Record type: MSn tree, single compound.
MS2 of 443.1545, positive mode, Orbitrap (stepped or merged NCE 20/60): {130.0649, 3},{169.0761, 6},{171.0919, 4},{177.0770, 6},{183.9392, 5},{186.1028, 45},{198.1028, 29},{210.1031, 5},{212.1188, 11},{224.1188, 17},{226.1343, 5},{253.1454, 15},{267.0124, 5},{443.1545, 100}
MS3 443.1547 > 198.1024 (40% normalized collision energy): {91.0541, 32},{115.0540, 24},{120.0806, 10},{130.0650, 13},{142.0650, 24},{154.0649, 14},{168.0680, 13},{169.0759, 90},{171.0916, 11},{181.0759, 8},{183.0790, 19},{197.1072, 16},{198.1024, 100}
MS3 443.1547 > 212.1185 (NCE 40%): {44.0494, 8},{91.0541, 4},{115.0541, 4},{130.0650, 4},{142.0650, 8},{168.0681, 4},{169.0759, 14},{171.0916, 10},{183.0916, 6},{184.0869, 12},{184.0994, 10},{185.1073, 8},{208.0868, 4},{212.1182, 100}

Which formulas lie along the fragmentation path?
C22H24FN4O3S+ -(C10H12FNO3S)-> C12H12N3+
C22H24FN4O3S+ -(C9H10FNO3S)-> C13H14N3+
Precursor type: [M+H]+. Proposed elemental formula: C22H23FN4O3S. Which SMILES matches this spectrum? COc1ccc(F)cc1S(=O)(=O)N1CCN(c2ccc(-c3ccccc3C)nn2)CC1.
